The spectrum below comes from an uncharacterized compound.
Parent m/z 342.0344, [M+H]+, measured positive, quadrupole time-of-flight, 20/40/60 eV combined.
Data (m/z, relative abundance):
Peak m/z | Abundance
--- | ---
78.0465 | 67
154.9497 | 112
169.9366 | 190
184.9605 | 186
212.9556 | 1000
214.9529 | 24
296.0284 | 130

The [M+H]+ assignment implies a neutral mass of 342.0344 - 1.0073 = 341.0271 Da.
Elemental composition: C14H16BrNO4, +2.5 ppm, RDBE 7.
So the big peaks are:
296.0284 C13H15BrNO2+, loss of formic acid (or H2O + CO) (CH2O2)
212.9556 C8H6BrO2+, loss of C6H11NO2
184.9605 C7H6BrO+, loss of C7H11NO3
169.9366 C6H3BrO+, loss of C8H14NO3
154.9497 C6H4Br+, loss of C8H13NO4
78.0465 C6H6+, loss of C8H11BrNO4
Solution: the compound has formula C14H16BrNO4 and SMILES COc1ccc(Br)c(C(=O)NC2(C(=O)O)CCCC2)c1.
